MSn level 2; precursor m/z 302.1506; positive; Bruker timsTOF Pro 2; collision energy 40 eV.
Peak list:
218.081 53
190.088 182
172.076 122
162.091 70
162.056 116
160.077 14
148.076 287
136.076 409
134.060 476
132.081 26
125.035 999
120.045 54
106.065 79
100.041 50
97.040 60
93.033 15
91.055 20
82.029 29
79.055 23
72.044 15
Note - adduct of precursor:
[M+H]+
Top-ranked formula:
C16H19N3O3
Proposed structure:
CC(C)c1noc(CCC(=O)N2CCOc3ccccc32)n1
